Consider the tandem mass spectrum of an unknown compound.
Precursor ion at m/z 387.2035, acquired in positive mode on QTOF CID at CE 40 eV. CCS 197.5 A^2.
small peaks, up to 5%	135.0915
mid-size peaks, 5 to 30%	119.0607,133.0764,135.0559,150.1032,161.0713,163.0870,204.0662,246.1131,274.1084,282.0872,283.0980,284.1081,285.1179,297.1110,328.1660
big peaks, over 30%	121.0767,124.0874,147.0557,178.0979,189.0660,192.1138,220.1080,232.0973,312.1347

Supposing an [M+H]+ ion, M works out to 387.2035 - 1.0073 = 386.1962 Da.
Only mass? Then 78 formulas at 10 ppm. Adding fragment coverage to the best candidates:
C13H26N10O2S +0.3 ppm, 88%
C20H26N4O4 +2.1 ppm, 95%
C15H27ClN8O2 +4.3 ppm, 93%
C14H27N8O3P +4.8 ppm, 94%
Record: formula C20H26N4O4; mass accuracy +2.1 ppm; RDBE 10; chosen by fragment support.
The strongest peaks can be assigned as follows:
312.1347 C17H18N3O3+, loss of C3H9NO
232.0973 C13H14NO3+, loss of C7H13N3O
220.1080 C11H14N3O2+, loss of C9H13NO2
192.1138 C10H14N3O+, loss of C10H13NO3
178.0979 C9H12N3O+, loss of C11H15NO3
124.0874 C6H10N3+, loss of C14H17NO4
121.0767 C7H9N2+, loss of C13H18N2O4
The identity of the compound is CCOc1ccc(NC(=O)C2CCC(=O)N(C)C2c2cnn(C)c2)cc1OC, formula C20H26N4O4.
